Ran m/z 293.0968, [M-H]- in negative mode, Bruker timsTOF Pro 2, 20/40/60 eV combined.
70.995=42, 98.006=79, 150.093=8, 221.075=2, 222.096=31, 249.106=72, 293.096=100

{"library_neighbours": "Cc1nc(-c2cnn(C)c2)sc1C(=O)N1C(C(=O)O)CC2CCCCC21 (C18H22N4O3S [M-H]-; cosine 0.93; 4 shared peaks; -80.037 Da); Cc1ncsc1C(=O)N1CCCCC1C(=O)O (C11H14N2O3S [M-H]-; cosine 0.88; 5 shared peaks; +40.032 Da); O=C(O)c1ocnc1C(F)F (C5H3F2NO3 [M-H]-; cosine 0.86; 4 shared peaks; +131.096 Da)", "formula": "C14H18N2O3S", "fragments": "249.106 C13H17N2OS-, 222.096 C12H16NOS-, 98.006 C4H4NS-", "neutral_losses": "CO2 (carbon dioxide) to 249.106", "smiles": "Cc1ncsc1C(=O)N1C(C(=O)O)CC2CCCCC21"}
